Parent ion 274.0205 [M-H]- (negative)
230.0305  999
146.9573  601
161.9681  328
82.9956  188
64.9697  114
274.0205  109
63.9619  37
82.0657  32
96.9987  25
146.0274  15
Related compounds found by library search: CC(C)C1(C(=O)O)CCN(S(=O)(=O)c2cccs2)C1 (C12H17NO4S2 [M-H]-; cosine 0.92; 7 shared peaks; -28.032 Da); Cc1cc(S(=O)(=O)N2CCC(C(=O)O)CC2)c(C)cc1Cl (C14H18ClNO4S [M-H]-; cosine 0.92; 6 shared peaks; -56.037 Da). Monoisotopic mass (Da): 275.0286. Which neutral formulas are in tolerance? C7H9ClF3N3O3 (-2.5 ppm), C10H13NO4S2 (-3.0 ppm), C5H9Cl2F2N7 (+4.8 ppm); 20 CHNOPSFCl formulas within 5 ppm. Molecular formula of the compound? C10H13NO4S2. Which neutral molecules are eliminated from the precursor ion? CO2 (carbon dioxide) to 230.0305. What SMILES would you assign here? C1CC(C(=O)O)CCN1S(=O)(=O)c1cccs1. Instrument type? Orbitrap ID-X. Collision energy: NCE 30%.
